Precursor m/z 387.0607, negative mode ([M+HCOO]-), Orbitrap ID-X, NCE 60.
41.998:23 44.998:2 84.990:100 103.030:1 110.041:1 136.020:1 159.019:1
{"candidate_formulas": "C8H18F3N2O5PS (-0.3 ppm), C15H10F4N2O3 (-0.8 ppm), C18H9F3N2O2 (+2.6 ppm), C12H11F5N2O4 (-4.1 ppm), C10H14ClF3N6S (-4.8 ppm); 63 CHNOPSFCl formulas within 5 ppm", "formula": "C15H10F4N2O3", "precursor_ion": "C16H11F4N2O5-", "groups": "amide, benzene ring, trifluoromethyl, aryl fluoride", "smiles": "NC(=O)c1cc(NC(=O)c2ccccc2OC(F)(F)F)ccc1F"}
